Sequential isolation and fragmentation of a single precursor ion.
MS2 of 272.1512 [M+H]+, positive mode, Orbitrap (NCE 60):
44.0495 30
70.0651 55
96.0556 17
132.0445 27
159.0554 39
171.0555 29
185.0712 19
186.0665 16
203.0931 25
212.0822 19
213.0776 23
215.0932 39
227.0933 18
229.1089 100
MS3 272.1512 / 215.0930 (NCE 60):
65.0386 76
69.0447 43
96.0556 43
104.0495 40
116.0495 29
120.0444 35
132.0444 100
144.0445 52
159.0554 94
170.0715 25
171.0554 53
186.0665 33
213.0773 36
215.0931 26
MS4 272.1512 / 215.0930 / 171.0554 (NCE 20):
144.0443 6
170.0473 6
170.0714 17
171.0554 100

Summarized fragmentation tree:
C14H18N5O+, minus C3H7N gives C11H11N4O+, minus CH4N2 gives C10H7N2O+
FORMULA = C14H17N5O
CLASS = Organoheterocyclic compounds > Diazines > Pyridazines and derivatives
SMILES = Nc1nnc(-c2ccccc2O)cc1N1CCNCC1
NAME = SMARCA-BD ligand 1 for Protac
